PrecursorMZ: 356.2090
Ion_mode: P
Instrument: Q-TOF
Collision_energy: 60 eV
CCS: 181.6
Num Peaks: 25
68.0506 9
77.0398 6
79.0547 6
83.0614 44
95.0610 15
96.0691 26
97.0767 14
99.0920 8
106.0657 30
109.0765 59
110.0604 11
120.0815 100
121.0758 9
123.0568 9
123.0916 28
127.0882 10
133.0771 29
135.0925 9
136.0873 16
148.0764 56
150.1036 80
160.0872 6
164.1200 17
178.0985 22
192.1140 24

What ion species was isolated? [M+H]+
Write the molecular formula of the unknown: C19H25N5O2
Report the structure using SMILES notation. C1(c2nccn2C)C(NC(=O)CCc2cncc(C)c2)CCC(=O)N1C
Known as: N-[(2R,3R)-1-methyl-2-(1-methyl-1H-imidazol-2-yl)-6-oxopiperidin-3-yl]-3-(5-methylpyridin-3-yl)propanamide
